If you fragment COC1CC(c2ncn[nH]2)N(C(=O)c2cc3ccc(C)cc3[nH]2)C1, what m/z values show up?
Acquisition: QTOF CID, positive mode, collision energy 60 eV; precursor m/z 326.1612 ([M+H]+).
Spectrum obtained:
strong (>30%): 103.054 130.066 158.061
medium (5-30%): 120.056 96.056 77.039
weak (<5%): 70.040
Collision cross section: 179.8
